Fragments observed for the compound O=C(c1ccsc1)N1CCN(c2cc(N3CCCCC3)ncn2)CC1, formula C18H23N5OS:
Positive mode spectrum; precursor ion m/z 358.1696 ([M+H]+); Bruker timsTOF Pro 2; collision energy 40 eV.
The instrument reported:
> 110.9903 100
> 154.0326 5
> 180.0481 16
> 205.1454 13
> 246.1720 14
> 248.1876 4
> 315.1280 2
> 340.1602 4
> 358.1703 35
Ion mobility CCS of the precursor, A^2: 192.5
